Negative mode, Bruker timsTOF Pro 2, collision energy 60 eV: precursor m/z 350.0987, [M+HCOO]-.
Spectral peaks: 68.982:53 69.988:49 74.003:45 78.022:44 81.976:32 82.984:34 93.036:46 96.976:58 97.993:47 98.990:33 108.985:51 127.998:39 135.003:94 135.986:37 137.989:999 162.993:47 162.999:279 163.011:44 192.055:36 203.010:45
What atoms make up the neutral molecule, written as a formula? C12H17F2N3O2S. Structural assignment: O=C(Cc1csc(NCC(F)F)n1)N1CCCC(O)C1.
